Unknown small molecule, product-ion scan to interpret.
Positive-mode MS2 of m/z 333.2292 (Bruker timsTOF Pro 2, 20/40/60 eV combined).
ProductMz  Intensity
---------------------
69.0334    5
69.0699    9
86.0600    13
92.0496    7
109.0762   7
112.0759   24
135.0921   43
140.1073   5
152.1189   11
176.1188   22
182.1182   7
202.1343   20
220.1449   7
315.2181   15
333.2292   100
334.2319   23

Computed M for [M+H]+: 333.2292 - 1.0073 = 332.2219
10 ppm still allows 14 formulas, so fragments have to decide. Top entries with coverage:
C11H28N10S 0.0 ppm, 39%
C18H28N4O2 +2.1 ppm, 90%
C11H25FN10O +6.7 ppm, 76%
Record: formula C18H28N4O2; mass accuracy +2.1 ppm; RDBE 7; chosen by fragment support.
How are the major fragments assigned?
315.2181 C18H27N4O+, loss of water (H2O)
202.1343 C12H16N3+, loss of C6H13NO2
176.1188 C10H14N3+, loss of C8H15NO2
152.1189 C8H14N3+, loss of C10H15NO2
135.0921 C8H11N2+, loss of C10H18N2O2
112.0759 C6H10NO+, loss of C12H19N3O
86.0600 C4H8NO+, loss of C14H21N3O
Here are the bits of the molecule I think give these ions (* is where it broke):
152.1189 *NCCNc1cccc(C)n1
135.0921 *CCNc1cccc(C)n1
112.0759 *NC(=O)C1CCCC1
Verdict: 3-(cyclopentylformamido)-N-{2-[(6-methylpyridin-2-yl)amino]ethyl}butanamide, formula C18H28N4O2, SMILES Cc1cccc(NCCNC(=O)CC(C)NC(=O)C2CCCC2)n1.
